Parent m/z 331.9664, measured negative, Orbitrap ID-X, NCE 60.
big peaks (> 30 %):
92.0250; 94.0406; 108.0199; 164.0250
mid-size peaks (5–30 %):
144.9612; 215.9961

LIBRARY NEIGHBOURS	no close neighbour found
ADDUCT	[M-H]-
FORMULA	C11H9Cl2N3O3S
PRECURSOR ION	C11H8Cl2N3O3S-
FRAGMENTS	144.9612 C6H3Cl2-, 108.0199 C4H2N3O-, 94.0406 C4H4N3-, 92.0250 C4H2N3-
SMILES	COc1nccnc1NS(=O)(=O)c1cccc(Cl)c1Cl
